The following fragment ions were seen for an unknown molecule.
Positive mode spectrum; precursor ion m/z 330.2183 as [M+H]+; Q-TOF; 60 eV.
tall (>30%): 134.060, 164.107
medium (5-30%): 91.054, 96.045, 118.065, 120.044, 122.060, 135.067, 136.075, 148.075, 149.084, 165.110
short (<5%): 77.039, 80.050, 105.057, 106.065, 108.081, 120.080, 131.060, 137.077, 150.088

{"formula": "C19H27N3O2", "smiles": "C(C)Oc1ccccc1N1CCN(Cc2c(CC)noc2C)CC1"}
